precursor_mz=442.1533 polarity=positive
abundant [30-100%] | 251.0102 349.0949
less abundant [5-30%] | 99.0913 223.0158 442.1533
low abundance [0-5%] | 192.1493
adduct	[M+H]+
formula	C23H24ClN3O4
fragments	349.0949 C17H18ClN2O4+; 251.0102 C12H8ClO4+; 99.0913 C5H11N2+
smiles	Cc1c(CC(=O)N2CCN(CCc3ccccn3)CC2)c(=O)oc2cc(O)c(Cl)cc12
instrument	Orbitrap ID-X
collision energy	NCE 30
